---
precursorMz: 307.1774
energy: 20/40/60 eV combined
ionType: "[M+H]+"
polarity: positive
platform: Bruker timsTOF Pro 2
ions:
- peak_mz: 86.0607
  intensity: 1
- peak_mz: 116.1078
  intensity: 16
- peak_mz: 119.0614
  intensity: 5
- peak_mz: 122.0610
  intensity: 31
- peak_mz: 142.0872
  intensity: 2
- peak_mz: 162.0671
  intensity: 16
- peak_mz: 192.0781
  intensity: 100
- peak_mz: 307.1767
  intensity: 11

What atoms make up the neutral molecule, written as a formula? C15H22N4O3. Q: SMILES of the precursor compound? N1(C(=O)NCc2ncc3c(n2)CCOC3)CCOC(C)C1C.
